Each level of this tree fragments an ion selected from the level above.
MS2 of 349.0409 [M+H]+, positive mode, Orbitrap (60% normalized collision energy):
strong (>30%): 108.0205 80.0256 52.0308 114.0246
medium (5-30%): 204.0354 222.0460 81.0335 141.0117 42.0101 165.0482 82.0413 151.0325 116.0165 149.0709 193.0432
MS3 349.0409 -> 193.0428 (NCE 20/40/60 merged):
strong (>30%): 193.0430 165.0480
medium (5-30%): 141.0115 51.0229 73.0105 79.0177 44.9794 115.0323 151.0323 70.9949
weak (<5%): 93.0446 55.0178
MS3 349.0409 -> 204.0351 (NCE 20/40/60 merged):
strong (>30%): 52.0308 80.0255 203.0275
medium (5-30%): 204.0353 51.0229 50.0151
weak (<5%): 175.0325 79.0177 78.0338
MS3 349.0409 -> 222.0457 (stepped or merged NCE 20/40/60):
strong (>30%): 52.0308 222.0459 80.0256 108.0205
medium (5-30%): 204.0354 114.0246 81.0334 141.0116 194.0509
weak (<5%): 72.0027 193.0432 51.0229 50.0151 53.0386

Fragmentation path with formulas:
C16H14ClN2O3S+ -(C7H5ClO2)-> C9H9N2OS+
C16H14ClN2O3S+ -(C6H6ClO2)-> C10H8N2OS+
C16H14ClN2O3S+ -(C6H4ClO)-> C10H10N2O2S+
Q: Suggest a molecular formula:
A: C16H13ClN2O3S
Q: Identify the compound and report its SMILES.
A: Cc1cnc(NC(=O)c2ccc(COc3ccccc3Cl)o2)s1
Q: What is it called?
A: 5-[(2-chlorophenoxy)methyl]-N-(5-methyl-1,3-thiazol-2-yl)furan-2-carboxamide
